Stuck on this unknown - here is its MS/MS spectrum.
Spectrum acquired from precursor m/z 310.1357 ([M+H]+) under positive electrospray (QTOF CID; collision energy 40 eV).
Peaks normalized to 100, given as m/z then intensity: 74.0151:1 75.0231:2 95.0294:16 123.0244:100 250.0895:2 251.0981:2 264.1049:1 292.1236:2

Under [M+H]+, neutral M equals 310.1357 - 1.0073 = 309.1284 Da.
Q: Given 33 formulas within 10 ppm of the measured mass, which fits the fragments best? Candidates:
C15H17F2N3O2 -1.5 ppm, 100%
C18H16FN3O +2.2 ppm, 100%
C8H14F3N9O +3.5 ppm, 100%
Spectrum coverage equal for C18H16FN3O and C15H17F2N3O2. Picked C18H16FN3O, +2.2 ppm, RDBE 12.
Interpreting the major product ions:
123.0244 C7H4FO+, loss of C11H13N3
95.0294 C6H4F+, loss of C12H13N3O
Explained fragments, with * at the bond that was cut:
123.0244 *C(=O)c1ccccc1F
95.0294 *c1ccccc1F
Correct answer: Cc1ccc(-n2cc(C)cn2)c(NC(=O)c2ccccc2F)c1 with formula C18H16FN3O
